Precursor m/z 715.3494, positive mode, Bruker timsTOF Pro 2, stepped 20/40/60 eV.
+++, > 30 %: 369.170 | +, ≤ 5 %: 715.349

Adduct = [2M+Na]+
Formula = C21H22N4O
